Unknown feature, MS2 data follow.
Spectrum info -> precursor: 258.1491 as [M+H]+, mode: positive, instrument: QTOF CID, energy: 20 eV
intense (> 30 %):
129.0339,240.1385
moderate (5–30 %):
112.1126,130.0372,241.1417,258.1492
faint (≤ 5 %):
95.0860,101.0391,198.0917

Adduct [M+H]+ -> M = 258.1491 - 1.0073 = 257.1418 Da
Against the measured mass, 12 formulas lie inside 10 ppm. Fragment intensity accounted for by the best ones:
C8H21ClFN5O -0.2 ppm, 84%
C7H21FN5O2P +0.5 ppm, 91%
C16H19NO2 +1.0 ppm, 93%
C11H20ClN5 +4.3 ppm, 68%
Fragment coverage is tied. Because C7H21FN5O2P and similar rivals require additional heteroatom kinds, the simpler C16H19NO2 is chosen (+1.0 ppm; RDBE 8).
Main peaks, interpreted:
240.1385 C16H18NO+, loss of water (H2O)
129.0339 C9H5O+, loss of C7H15NO
112.1126 C7H14N+, loss of C9H6O2
101.0391 C8H5+, loss of C8H15NO2
Substructure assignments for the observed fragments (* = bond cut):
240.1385 *C(CC)C1CCCN1C(=O)c1ccc(C#C)cc1
129.0339 *C(=O)c1ccc(C#C)cc1
112.1126 *C(CC)C1CCCN1*
101.0391 *c1ccc(C#C)cc1
Structure: C(C)C(O)C1CCCN1C(=O)c1ccc(C#C)cc1 (C16H19NO2).
The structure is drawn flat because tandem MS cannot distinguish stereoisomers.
